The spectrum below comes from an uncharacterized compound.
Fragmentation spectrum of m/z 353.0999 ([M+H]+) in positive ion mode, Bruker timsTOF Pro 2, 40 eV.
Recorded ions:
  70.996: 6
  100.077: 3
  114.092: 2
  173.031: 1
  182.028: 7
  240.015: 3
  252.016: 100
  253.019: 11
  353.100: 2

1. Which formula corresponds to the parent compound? C16H20N2O3S2
2. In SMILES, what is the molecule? CS(=O)(=O)c1ccc(-c2nc(CN3CCCC3CO)cs2)cc1
